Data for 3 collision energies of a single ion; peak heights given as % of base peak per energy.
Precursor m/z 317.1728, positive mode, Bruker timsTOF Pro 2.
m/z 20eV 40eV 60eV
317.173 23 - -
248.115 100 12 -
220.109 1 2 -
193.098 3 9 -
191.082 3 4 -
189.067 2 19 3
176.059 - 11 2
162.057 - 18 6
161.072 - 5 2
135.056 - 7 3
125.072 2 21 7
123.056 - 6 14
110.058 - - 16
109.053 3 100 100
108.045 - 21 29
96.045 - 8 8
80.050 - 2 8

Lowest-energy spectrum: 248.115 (C11H14N5O2+) on top. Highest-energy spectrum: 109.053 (C4H5N4+) on top.
Which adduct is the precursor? [M+H]+. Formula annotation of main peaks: 248.115 C11H14N5O2+; 189.067 C10H9N2O2+; 162.057 C9H8NO2+; 125.072 C6H9N2O+; 123.056 C6H7N2O+; 109.053 C4H5N4+; 108.045 C6H6NO+. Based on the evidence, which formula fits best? C15H20N6O2. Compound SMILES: Cc1c(C(=O)NCc2cc(OC3CCNC3)ccn2)nnn1C. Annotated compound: 1,5-dimethyl-N-{[4-(pyrrolidin-3-yloxy)pyridin-2-yl]methyl}-1H-1,2,3-triazole-4-carboxamide.
